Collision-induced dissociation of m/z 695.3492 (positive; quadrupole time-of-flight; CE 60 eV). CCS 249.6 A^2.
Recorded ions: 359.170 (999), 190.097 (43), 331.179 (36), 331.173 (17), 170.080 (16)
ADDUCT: [2M+Na]+
FORMULA: C16H24N4O4
GROUPS: amide; lactam; alcohol; piperidine
SMILES: Cc1nc(C2CCCN(C(=O)CN3CCCCC(O)C3=O)C2)no1
